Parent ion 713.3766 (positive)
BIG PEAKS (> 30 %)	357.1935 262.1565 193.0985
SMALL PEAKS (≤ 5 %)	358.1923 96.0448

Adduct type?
[2M+H]+
What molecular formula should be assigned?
C19H24N4O3
Annotate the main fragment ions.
357.1935 C19H25N4O3+, 262.1565 C14H20N3O2+, 193.0985 C10H13N2O2+, 96.0448 C5H6NO+
Structure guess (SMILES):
Cc1c(C(=O)N2CCC(Oc3ccncc3)C2)cnn1C1CCOCC1
Which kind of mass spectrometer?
Bruker timsTOF Pro 2
Which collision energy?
40 eV
Collision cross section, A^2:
276.7
